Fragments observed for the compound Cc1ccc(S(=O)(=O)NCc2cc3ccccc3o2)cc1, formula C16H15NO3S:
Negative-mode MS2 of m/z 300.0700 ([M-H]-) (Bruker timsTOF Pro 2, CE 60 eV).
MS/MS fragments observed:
170.0301 (3, C7H8NO2S-), 170.0250 (2), 119.0596 (2), 117.0352 (100, C8H5O-), 107.0535 (3), 106.0653 (8), 79.9819 (6, H2NO2S-), 78.9728 (3, HNO2S-), 63.9619 (5, O2S-)
